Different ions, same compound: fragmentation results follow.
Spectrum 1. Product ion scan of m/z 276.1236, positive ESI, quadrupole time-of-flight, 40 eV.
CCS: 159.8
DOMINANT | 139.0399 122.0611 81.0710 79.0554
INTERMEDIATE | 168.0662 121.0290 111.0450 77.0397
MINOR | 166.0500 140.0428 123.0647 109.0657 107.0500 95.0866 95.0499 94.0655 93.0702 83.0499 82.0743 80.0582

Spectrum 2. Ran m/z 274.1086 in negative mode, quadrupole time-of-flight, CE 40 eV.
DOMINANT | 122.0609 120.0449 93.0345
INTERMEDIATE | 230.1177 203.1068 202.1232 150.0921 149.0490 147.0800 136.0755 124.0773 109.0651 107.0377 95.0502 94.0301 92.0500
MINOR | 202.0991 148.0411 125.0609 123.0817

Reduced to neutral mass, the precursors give 275.1163 from 276.1236 as [M+H]+, 275.1159 from 274.1086 as [M-H]-.
Formula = C15H17NO4
Fragments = from the [M+H]+ precursor, 139.0399 C7H7O3+; 122.0611 C7H8NO+; 111.0450 C6H7O2+; 81.0710 C6H9+; 79.0554 C6H7+
Smiles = O=C(O)C1c2ccoc2CCN1C(=O)C1CC2CC2C1
